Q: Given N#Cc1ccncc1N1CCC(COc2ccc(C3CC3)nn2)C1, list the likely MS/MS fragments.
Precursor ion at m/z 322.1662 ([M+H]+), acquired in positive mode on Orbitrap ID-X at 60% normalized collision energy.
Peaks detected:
55.054 999 C4H7+
121.039 111 C6H5N2O+
130.040 590 C7H4N3+
132.055 334 C7H6N3+
137.071 173 C7H9N2O+
144.055 129 C8H6N3+
158.071 231 C9H8N3+
159.091 106 C10H11N2+
169.076 571 C11H9N2+
170.071 187 C10H8N3+
171.079 232 C10H9N3+
186.102 473 C11H12N3+
